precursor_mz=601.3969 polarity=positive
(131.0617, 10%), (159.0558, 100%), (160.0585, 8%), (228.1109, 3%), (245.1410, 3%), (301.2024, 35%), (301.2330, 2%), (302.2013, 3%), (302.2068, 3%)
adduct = [2M+H]+
neutral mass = 300.1950
formula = C17H24N4O
precursor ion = C34H49N8O2+
fragments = 301.2024 C17H25N4O+, 159.0558 C9H7N2O+, 131.0617 C8H7N2+
rdbe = 8
groups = amide; tertiary amine; benzene ring; piperazine; imidazole
smiles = CCC(C)N1CCN(C(=O)c2ccc3c(c2)ncn3C)CC1
instrument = Bruker timsTOF Pro 2
collision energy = 60 eV
ccs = 257.6
